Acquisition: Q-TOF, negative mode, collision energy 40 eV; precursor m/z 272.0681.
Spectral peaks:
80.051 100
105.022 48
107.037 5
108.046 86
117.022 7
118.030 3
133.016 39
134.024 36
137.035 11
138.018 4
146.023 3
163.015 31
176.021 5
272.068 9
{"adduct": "[M-H]-", "formula": "C13H11N3O4", "groups": "amide; nitro; benzene ring; pyridine", "smiles": "Cn1ccc(C(=O)Nc2ccc([N+](=O)[O-])cc2)cc1=O"}
